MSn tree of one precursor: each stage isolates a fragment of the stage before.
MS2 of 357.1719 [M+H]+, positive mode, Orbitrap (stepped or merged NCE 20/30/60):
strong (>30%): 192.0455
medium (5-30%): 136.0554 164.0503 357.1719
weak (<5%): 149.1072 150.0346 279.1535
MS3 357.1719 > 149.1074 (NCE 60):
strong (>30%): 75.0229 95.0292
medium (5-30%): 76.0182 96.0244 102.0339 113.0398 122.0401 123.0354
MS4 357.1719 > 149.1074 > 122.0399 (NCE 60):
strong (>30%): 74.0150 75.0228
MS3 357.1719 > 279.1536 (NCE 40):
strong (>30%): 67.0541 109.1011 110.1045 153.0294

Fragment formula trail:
C19H22FN4O2+ -(C10H9FN2O2)-> C9H13N2+
Neutral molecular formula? C19H21FN4O2. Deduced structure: Cn1nccc1C1CCCN(C(=O)c2cc3c(cc2F)NC(=O)CC3)C1.
